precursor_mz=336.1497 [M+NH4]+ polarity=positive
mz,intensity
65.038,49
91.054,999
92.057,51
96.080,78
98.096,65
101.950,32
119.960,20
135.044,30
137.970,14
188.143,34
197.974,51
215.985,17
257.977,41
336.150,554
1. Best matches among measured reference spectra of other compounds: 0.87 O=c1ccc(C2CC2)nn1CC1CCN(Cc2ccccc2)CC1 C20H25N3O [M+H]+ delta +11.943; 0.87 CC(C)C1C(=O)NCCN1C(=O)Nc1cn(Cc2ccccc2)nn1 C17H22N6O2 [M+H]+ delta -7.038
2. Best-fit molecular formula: C15H18N4O2S
3. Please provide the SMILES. O=S(=O)(Cc1ccccc1)Nc1cnc(N2CCCC2)nc1
4. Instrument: Orbitrap ID-X
5. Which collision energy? stepped or merged NCE 20/30/60
